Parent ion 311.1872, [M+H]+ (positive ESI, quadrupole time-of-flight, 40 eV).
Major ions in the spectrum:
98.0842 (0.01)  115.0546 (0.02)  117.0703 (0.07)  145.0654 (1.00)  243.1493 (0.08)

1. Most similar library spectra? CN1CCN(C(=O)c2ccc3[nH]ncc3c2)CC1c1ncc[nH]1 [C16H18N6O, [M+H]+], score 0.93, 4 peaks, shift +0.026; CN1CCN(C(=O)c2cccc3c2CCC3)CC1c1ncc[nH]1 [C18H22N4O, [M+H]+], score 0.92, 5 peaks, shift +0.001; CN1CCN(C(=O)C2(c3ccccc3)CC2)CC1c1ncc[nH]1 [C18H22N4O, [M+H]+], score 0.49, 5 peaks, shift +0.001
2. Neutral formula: C18H22N4O
3. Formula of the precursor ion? C18H23N4O+
4. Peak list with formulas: 243.1493 C15H19N2O+; 145.0654 C10H9O+; 117.0703 C9H9+
5. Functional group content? amide, tertiary amine, benzene ring, piperazine, imidazole
6. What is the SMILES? c1cc(C(=O)N2CCN(C)C(c3ncc[nH]3)C2)cc2c1CCC2
